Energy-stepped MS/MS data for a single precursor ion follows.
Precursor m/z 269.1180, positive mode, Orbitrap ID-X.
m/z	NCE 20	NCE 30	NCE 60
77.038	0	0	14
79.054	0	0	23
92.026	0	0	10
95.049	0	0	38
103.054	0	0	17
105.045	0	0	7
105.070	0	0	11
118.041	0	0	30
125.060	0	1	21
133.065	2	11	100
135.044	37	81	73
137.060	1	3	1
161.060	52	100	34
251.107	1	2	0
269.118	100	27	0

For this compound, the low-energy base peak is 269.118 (C17H17O3+) and the high-energy base peak is 133.065 (C9H9O+).
Which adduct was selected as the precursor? [M+H]+
Major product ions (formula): 161.060 C10H9O2+, 135.044 C8H7O2+, 133.065 C9H9O+, 118.041 C8H6O+, 105.070 C8H9+, 103.054 C8H7+, 95.049 C6H7O+, 79.054 C6H7+
Molecular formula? C17H16O3
SMILES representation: COc1ccc(C=CC(=O)c2ccc(OC)cc2)cc1
Compound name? 4,4'-Dimethoxychalcone
